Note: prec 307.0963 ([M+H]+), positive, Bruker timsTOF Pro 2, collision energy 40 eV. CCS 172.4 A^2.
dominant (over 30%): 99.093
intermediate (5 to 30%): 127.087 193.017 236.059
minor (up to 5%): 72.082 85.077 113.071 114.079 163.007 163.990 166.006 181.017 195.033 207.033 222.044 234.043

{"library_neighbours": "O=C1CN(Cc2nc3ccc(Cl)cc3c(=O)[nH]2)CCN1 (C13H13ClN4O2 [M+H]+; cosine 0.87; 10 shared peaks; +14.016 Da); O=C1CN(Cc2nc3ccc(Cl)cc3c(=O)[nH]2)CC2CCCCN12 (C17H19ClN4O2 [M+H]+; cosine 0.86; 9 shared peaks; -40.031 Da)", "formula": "C14H15ClN4O2", "groups": "lactam; tertiary amine; benzene ring; piperazine; pyrimidine; aryl chloride", "smiles": "CN1CCN(Cc2nc3ccc(Cl)cc3c(=O)[nH]2)CC1=O", "name": "6-chloro-2-[(4-methyl-3-oxopiperazin-1-yl)methyl]-3,4-dihydroquinazolin-4-one"}
